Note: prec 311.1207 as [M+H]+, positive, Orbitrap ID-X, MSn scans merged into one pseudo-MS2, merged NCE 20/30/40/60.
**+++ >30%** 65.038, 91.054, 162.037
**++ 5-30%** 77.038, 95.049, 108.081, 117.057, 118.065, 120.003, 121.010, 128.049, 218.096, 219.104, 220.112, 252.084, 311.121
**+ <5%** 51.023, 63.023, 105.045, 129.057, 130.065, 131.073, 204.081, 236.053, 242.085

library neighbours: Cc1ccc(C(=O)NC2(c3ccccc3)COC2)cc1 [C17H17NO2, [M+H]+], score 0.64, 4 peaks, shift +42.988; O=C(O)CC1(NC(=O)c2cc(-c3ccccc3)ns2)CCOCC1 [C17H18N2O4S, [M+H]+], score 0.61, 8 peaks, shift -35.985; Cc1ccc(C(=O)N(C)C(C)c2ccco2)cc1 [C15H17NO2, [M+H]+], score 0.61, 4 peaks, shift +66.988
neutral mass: 310.1140
formula: C18H18N2OS
fragments: 162.037 C9H8NS+; 130.065 C9H8N+; 128.049 C9H6N+; 118.065 C8H8N+; 117.057 C8H7N+; 108.081 C7H10N+; 91.054 C7H7+; 77.038 C6H5+
rdbe: 11
smiles: Cn1cc(SCC(=O)NCc2ccccc2)c2ccccc21
